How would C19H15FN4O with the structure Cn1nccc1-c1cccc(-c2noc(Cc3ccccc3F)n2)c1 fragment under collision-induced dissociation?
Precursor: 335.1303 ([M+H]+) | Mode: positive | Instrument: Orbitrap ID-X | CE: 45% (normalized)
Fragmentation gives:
109.044	100	C7H6F+
199.098	70	C11H11N4+
200.082	11
184.087	8
335.130	5	C19H16FN4O+
172.087	4
184.073	4
157.076	3	C10H9N2+
165.113	3
131.060	3	C8H7N2+
182.071	2
155.060	2	C10H7N2+
